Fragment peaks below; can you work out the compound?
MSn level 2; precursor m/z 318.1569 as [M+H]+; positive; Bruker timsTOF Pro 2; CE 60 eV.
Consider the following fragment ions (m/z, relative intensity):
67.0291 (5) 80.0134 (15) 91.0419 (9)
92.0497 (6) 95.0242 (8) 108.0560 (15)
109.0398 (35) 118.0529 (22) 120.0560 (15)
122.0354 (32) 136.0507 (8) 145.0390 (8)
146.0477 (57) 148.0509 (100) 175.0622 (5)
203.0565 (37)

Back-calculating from [M+H]+, 318.1569 - 1.0073 yields a neutral mass of 317.1496 Da.
10 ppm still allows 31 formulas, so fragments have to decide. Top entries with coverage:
C15H19N5O3 +2.6 ppm, 100%
C13H16FN9 -5.2 ppm, 89%
C9H20N9O2P +5.9 ppm, 89%
Peak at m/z 203.0565: consistent with C9H7N4O2+ from C15H19N5O3, impossible for C13H16FN9.
Top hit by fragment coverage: C15H19N5O3 [+2.6 ppm, RDBE 9]
Going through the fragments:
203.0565 C9H7N4O2+, loss of C6H13NO
148.0509 C7H6N3O+, loss of C8H14N2O2
136.0507 C6H6N3O+, loss of C9H14N2O2
122.0354 C5H4N3O+, loss of C10H16N2O2
120.0560 C6H6N3+, loss of C9H14N2O3
109.0398 C5H5N2O+, loss of C10H15N3O2
108.0560 C5H6N3+, loss of C10H14N2O3
91.0419 C6H5N+, loss of C9H15N4O3
80.0134 C4H2NO+, loss of C11H18N4O2
Identification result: 6-[4-(2-ethylmorpholine-4-carbonyl)-5-methyl-1H-pyrazol-1-yl]-2,3-dihydropyridazin-3-one (C15H19N5O3) with SMILES c1cc(-n2ncc(C(=O)N3CCOC(CC)C3)c2C)n[nH]c1=O.
Stereochemistry: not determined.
